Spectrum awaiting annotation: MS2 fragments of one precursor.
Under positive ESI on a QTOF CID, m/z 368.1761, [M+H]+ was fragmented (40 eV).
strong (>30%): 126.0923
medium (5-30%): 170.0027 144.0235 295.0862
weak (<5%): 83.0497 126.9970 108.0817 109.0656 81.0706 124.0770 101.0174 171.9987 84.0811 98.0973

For [M+H]+ the neutral molecule weighs 368.1761 - 1.0073 = 367.1688.
Only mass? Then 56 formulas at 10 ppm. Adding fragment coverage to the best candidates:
C16H25N5O3S +2.8 ppm, 100%
C12H25N5O8 -4.1 ppm, 99%
C11H26ClN9OS +5.1 ppm, 100%
C10H26N9O2PS +5.6 ppm, 100%
Tie-break: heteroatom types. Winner C16H25N5O3S (+2.8 ppm, RDBE 7); runner-up C11H26ClN9OS needs more element kinds.
Here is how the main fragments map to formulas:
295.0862 C12H15N4O3S+, loss of C4H11N
170.0027 C5H4N3O2S+, loss of C11H22N2O
144.0235 C4H6N3OS+, loss of C12H20N2O2
126.0923 C7H12NO+, loss of C9H14N4O2S
83.0497 C5H7O+, loss of C11H19N5O2S
Thus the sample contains 3-{[(5-carbamoyl-1,3-thiazol-2-yl)carbamoyl]methyl}-N-(2-methylpropyl)piperidine-1-carboxamide (C16H25N5O3S), drawn as CC(C)CNC(=O)N1CCCC(CC(=O)Nc2ncc(C(N)=O)s2)C1.
